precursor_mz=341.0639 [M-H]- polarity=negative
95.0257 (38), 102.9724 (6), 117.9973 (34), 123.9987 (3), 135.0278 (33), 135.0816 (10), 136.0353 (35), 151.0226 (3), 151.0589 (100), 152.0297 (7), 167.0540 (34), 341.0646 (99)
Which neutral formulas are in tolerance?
C14H18N2O4S2 (+1.1 ppm), C19H12F2O4 (+2.4 ppm), C12H17F3N2O2S2 (+8.2 ppm), C8H18ClF3N4O3S (-8.3 ppm); 110 CHNOPSFCl formulas within 10 ppm
Which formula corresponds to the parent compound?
C14H18N2O4S2
Lost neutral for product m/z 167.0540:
C5H6N2O3S
Output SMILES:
CC(C)c1ccc(S(=O)Cc2nc(CS(C)(=O)=O)no2)cc1
Which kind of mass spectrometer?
Bruker timsTOF Pro 2
Collision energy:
stepped 20/40/60 eV
Collision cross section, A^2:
184.0
